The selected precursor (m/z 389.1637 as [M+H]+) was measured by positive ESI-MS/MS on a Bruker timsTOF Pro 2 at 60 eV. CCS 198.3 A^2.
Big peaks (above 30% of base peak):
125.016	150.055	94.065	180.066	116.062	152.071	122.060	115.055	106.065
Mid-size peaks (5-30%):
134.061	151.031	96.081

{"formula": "C21H25ClN2O3", "smiles": "O=C(c1coc(C2CCOCC2)n1)N1CCCCCC1c1ccc(Cl)cc1"}
